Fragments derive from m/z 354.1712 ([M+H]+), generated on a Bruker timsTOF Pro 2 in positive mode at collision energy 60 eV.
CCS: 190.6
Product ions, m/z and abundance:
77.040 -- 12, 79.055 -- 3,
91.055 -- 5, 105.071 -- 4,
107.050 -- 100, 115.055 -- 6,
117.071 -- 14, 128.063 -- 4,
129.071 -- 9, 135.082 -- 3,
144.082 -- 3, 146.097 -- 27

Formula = C21H23NO4
Diagnostic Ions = 107.050 = hydroxybenzyl, 91.055 = benzyl/tropylium, 77.040 = phenyl
Groups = carboxylic acid; amide; benzene ring; pyrrolidine
Smiles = CCOc1ccc(CC(=O)N2CCC(C(=O)O)(c3ccccc3)C2)cc1
